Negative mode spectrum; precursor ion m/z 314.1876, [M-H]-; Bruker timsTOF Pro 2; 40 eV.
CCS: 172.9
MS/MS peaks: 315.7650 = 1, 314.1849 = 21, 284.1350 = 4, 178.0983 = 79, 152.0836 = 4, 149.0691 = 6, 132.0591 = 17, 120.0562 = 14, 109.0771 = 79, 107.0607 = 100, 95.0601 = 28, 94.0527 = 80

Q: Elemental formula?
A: C18H25N3O2
Q: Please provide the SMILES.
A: COc1ccc(C(C)C(C)NC(=O)Cc2c(C)n[nH]c2C)cc1
